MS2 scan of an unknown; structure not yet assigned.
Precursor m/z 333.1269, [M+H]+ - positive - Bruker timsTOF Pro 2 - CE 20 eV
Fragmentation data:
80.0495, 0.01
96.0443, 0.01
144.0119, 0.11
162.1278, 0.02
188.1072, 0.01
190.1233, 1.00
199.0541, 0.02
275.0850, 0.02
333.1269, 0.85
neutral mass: 332.1195
precursor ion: C17H21N2O3S+
fragments: 190.1233 C12H16NO+; 144.0119 C5H6NO2S+
formula: C17H20N2O3S
rdbe: 9
groups: sulfonamide, benzene ring, pyridine, morpholine
smiles: CC1COC(c2ccccc2)C(C)N1S(=O)(=O)c1cccnc1
